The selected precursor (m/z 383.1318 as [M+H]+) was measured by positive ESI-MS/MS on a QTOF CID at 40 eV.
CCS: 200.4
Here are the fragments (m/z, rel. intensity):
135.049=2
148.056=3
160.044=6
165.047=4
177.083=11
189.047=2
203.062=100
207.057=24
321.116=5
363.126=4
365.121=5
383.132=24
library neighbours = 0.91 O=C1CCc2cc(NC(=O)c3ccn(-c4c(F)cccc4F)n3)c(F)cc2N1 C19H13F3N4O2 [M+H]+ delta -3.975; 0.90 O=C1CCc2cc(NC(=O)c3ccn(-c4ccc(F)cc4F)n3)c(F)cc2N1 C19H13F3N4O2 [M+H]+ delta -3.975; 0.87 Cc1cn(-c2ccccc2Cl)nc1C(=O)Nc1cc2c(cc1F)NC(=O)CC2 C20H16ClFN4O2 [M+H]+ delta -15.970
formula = C20H16F2N4O2
neutral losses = H2O (water) to 365.121, FH (hydrogen fluoride) to 363.126
groups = amide; lactam; benzene ring; pyrazole; aryl fluoride
smiles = Cc1cc(F)ccc1-n1ccc(C(=O)Nc2cc3c(cc2F)NC(=O)CC3)n1
